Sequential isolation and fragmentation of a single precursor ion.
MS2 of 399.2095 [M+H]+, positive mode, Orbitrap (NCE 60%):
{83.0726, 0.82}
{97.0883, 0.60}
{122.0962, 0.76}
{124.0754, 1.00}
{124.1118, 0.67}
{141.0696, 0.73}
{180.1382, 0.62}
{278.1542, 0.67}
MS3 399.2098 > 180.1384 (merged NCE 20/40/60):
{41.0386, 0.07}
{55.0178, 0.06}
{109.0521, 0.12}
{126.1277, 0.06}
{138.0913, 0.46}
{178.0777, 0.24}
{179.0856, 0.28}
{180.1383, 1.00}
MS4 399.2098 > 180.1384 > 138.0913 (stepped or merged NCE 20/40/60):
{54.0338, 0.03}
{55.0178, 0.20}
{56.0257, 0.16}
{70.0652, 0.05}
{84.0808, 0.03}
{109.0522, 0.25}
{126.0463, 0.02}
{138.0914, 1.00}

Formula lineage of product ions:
C23H31N2O2S+ -(C12H13NOS)-> C11H18NO+ -(C3H6)-> C8H12NO+
Question: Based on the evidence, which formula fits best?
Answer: C23H30N2O2S
Question: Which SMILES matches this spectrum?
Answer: CN=S1(=O)CCCC2(CCCN2C(=O)CCCc2ccc3ccccc3c2)C1
